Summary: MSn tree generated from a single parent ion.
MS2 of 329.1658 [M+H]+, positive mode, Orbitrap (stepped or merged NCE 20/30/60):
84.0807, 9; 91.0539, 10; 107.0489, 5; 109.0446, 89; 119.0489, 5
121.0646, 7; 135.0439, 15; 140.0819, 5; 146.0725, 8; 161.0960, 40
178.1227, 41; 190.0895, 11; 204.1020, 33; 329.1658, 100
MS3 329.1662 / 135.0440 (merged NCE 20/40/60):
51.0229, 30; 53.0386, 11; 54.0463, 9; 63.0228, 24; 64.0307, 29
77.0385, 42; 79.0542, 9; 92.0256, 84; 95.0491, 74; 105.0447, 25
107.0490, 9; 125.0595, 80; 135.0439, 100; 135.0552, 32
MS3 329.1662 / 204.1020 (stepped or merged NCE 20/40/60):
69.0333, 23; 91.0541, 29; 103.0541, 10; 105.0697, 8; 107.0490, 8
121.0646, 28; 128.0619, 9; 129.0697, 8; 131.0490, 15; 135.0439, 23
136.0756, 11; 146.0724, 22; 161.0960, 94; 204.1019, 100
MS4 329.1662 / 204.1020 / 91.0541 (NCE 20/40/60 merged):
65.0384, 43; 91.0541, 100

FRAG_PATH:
C19H22FN2O2+, minus C7H8FN gives C12H14NO2+, minus C5H7NO2 gives C7H7+
Formula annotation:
C19H21FN2O2
Elucidated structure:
COc1ccc(C2CCN(C(=O)NCc3ccc(F)cc3)C2)cc1
